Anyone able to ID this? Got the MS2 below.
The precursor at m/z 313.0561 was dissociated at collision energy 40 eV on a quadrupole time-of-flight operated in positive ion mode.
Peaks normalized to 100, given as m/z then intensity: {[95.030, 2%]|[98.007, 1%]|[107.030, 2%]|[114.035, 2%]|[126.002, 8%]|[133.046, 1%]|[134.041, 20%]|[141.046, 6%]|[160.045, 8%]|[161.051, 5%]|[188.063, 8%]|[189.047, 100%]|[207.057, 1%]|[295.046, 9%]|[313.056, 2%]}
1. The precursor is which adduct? [M+H]+
2. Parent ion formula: C15H10FN4OS+
3. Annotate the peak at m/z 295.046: C15H8FN4S+
4. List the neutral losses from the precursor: H2O (water) to 295.046
5. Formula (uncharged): C15H9FN4OS
6. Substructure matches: amide; nitrile; benzene ring; thiophene; pyrazole; aryl fluoride
7. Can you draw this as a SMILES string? N#Cc1ccsc1NC(=O)c1ccn(-c2ccccc2F)n1
8. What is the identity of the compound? N-(3-cyanothiophen-2-yl)-1-(2-fluorophenyl)-1H-pyrazole-3-carboxamide
